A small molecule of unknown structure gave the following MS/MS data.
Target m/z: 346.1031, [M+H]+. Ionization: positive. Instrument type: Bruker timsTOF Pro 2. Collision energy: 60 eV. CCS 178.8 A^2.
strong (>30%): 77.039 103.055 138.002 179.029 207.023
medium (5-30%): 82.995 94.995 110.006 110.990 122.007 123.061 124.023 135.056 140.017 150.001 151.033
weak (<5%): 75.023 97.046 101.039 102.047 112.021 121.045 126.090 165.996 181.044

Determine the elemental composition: C17H16FN3O2S
Please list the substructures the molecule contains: amide, benzene ring, thiophene, pyrimidine, aryl fluoride
Give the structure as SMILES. Cc1c(C(=O)NCCc2cccc(F)c2)sc2ncn(C)c(=O)c12
